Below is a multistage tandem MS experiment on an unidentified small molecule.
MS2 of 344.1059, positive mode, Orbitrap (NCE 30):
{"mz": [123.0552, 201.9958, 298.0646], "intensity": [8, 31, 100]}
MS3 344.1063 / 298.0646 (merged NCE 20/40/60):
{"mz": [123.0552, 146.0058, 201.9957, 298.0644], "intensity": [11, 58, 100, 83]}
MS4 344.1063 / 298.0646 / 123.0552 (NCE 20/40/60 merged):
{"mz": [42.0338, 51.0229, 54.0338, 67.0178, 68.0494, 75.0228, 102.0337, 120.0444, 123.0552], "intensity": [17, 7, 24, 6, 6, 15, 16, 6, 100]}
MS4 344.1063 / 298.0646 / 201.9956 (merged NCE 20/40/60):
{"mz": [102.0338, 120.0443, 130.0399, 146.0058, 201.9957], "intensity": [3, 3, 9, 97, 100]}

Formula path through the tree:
C17H18N3O3S+, minus C2H6O gives C15H12N3O2S+, minus C9H5NOS gives C6H7N2O+
C17H18N3O3S+, minus C2H6O gives C15H12N3O2S+, minus C5H8N2 gives C10H4NO2S+
Ionized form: [M+H]+
Q: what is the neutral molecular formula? C17H17N3O3S
Putative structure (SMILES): CCOC(=O)c1c(NC(=O)c2c(C)cnn2C)sc2ccccc12
